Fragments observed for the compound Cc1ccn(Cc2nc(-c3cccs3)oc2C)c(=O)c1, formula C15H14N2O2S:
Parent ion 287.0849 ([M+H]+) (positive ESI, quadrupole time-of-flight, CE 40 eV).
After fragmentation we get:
Mass;RA %;Annotation
178.0326;79;C9H8NOS+
111.0040;7;
110.0067;100;
